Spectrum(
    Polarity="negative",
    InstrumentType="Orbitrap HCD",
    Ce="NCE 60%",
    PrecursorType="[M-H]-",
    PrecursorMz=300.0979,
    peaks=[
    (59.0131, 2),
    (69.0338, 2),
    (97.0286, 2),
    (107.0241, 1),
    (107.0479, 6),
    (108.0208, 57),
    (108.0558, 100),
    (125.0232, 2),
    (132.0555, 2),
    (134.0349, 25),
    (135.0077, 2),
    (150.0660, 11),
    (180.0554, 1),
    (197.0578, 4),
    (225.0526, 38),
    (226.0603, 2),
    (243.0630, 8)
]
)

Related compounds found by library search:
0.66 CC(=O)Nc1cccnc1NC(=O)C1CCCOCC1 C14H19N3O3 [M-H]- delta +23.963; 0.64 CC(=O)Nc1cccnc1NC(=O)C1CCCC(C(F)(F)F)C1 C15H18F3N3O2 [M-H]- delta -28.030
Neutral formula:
C15H15N3O4
Anyone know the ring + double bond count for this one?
10
Substructure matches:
amide; methoxy; benzene ring; pyridine
Deduced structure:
COc1ccc(Oc2ncccc2NC(C)=O)c(C(N)=O)c1
